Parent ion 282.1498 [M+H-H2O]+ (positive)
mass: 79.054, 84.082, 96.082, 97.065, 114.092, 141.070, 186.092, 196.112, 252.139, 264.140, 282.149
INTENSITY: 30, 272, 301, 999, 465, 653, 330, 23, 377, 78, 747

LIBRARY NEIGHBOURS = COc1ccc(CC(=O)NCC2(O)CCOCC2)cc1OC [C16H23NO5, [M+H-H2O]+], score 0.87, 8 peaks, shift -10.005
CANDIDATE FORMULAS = C12H27Cl2N3O (-0.1 ppm), C18H21NO3 (+3.2 ppm), C16H23F2NS (+3.9 ppm), C16H18FN5 (-5.1 ppm), C11H26FN3OS2 (+9.9 ppm); 24 CHNOPSFCl formulas within 10 ppm
FORMULA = C18H21NO3
FRAGMENTS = 141.070 C11H9+, 114.092 C6H12NO+, 97.065 C6H9O+
SMILES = O=C(Cc1cccc2ccccc12)NCC1(O)CCOCC1
INSTRUMENT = Bruker timsTOF Pro 2
COLLISION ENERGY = 20 eV
CCS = 170.6
